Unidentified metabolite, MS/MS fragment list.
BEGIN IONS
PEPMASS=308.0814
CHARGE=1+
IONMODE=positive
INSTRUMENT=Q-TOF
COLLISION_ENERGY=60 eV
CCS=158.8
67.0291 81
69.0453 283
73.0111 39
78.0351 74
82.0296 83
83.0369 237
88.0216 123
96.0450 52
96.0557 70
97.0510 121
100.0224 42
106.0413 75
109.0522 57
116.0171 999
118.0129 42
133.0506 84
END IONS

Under [M+H]+, neutral M equals 308.0814 - 1.0073 = 307.0741 Da.
We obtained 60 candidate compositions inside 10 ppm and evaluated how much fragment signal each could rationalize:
C12H13N5O3S +0.7 ppm, 100%
C9H14FN5O4S -3.0 ppm, 100%
C8H17F3N3O2PS +3.3 ppm, 100%
C10H18N3O4PS -4.7 ppm, 100%
C11H18ClN3O3S -5.3 ppm, 98%
Parsimony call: C12H13N5O3S (+0.7 ppm, RDBE 9) beats C9H14FN5O4S, which covers the fragments equally but needs more heteroatom kinds.
Fragment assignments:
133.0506 C6H5N4+, loss of C6H9NO3S
116.0171 C4H6NOS+, loss of C8H8N4O2
109.0522 C4H5N4+, loss of C8H9NO3S
88.0216 C3H6NS+, loss of C9H8N4O3
82.0296 C4H4NO+, loss of C8H10N4O2S
69.0453 C3H5N2+, loss of C9H9N3O3S
67.0291 C3H3N2+, loss of C9H11N3O3S
Bond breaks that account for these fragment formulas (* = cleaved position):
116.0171 *n1c(C)csc1=O
Best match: Cc1nc(Cc2noc(CCn3c(C)csc3=O)n2)no1 [C12H13N5O3S]
